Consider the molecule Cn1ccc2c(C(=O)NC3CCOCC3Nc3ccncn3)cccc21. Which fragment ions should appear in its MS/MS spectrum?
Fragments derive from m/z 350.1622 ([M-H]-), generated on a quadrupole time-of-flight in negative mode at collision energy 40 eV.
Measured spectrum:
{"ms2": [[94.042, 100.0, "C4H4N3-"], [106.041, 2.6, "C5H4N3-"], [130.066, 15.6, "C9H8N-"], [146.075, 10.9], [172.078, 5.4, "C11H10NO-"], [199.087, 39.3, "C12H11N2O-"], [213.101, 2.9], [219.088, 26.5, "C10H11N4O2-"], [332.152, 2.3, "C19H18N5O-"], [350.162, 25.9, "C19H20N5O2-"]]}
Collision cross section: 190.1
